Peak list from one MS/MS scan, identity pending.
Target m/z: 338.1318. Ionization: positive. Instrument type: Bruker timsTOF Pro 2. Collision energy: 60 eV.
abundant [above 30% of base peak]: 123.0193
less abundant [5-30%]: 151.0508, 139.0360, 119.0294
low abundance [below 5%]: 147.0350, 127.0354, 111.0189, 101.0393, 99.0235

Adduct [M+H]+ -> M = 338.1318 - 1.0073 = 337.1245 Da
Within 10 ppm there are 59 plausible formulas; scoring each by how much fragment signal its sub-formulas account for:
C11H15N9O4 -0.5 ppm, 99%
C16H17F2N3O3 +2.2 ppm, 100%
C16H20FN3O2S -4.5 ppm, 100%
C19H16FN3O2 +5.5 ppm, 98%
Peak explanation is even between C16H17F2N3O3 and C16H20FN3O2S. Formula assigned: C16H17F2N3O3 (+2.2 ppm, RDBE 9).
What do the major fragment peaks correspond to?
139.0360 C8H5F2+, loss of C8H13N3O3
127.0354 C7H5F2+, loss of C9H13N3O3
123.0193 C5H3N2O2+, loss of C11H15F2NO
119.0294 C8H4F+, loss of C8H14FN3O3
Structural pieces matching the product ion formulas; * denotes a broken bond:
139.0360 *CC(*)c1ccc(F)c(F)c1
127.0354 *C(*)c1ccc(F)c(F)c1
Annotation: COCC(NC(=O)c1cnn2c1OCCC2)c1ccc(F)c(F)c1, C16H17F2N3O3
